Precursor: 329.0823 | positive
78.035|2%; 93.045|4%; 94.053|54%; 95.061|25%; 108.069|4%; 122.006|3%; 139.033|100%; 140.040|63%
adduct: [M+H]+
neutral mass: 328.0742
formula: C14H12N6O2S
smiles: Nc1cc(CSc2nnnn2-c2ccc3c(c2)OCO3)ccn1
instrument: Bruker timsTOF Pro 2
collision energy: 40 eV
ccs: 183.5
